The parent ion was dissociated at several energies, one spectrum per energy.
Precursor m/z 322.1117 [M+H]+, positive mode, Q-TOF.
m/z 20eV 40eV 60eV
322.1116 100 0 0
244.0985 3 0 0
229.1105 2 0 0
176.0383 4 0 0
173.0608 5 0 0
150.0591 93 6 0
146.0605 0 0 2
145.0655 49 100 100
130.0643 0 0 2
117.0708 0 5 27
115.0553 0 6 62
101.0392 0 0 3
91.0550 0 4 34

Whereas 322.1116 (C16H20NO4S+) is the most intense fragment under gentle conditions, 145.0655 (C10H9O+) prevails under harsh ones.
Fragments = 150.0591 C5H12NO2S+; 145.0655 C10H9O+; 117.0708 C9H9+; 115.0553 C9H7+; 91.0550 C7H7+
Formula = C16H19NO4S
Smiles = CCS(=O)(=O)C1CN(C(=O)Cc2coc3cc(C)ccc23)C1
